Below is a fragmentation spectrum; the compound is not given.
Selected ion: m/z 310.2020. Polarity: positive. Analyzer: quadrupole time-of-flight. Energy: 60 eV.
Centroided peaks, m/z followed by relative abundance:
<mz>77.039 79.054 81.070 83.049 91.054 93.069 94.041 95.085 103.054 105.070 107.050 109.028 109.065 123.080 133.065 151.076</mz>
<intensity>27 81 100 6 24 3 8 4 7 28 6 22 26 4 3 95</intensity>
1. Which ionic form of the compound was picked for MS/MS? [M+H]+
2. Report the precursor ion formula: C17H28NO4+
3. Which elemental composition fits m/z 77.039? C6H5+
4. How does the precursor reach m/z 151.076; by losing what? C8H17NO2
5. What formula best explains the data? C17H27NO4
6. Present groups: amide; alcohol; furan
7. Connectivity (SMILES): Cc1oc(C(C)C)cc1C(=O)NC(CCO)C1CCOCC1
